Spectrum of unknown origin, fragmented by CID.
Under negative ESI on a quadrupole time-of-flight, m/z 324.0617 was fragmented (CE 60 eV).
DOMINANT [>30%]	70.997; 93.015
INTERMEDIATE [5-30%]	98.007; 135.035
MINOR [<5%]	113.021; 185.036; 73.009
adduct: [M-H]-
neutral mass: 325.0697
precursor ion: C14H12F2N3O2S-
fragments: 185.036 C10H5N2O2-, 113.021 C6H3F2-, 98.007 C4H4NS-, 93.015 C6H2F-, 73.009 C6H-
formula: C14H13F2N3O2S
rdbe: 9
name: 2,4-difluoro-N-{2-[(4-methyl-1,3-thiazol-5-yl)formamido]ethyl}benzamide
smiles: Cc1ncsc1C(=O)NCCNC(=O)c1ccc(F)cc1F
